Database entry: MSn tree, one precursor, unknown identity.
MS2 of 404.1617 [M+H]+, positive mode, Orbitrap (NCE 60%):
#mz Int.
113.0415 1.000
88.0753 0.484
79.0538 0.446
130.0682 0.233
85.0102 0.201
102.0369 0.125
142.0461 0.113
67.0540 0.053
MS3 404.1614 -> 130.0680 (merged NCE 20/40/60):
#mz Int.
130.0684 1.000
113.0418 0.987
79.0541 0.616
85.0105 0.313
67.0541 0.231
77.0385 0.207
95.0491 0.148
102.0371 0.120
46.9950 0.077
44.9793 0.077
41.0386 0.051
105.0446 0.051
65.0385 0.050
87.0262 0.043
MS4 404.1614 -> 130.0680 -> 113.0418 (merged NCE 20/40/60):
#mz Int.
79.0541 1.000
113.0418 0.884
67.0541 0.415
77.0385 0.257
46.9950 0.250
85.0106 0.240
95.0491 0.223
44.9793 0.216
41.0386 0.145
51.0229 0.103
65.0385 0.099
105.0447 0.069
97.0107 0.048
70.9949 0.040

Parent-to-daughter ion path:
C18H25F3N3O2S+ -(C12H13F3N2O2)-> C6H12NS+ -(H3N)-> C6H9S+
{"formula": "C18H24F3N3O2S", "smiles": "O=C(NCC1(N2CCOCC2)CCSCC1)Nc1ccccc1C(F)(F)F"}
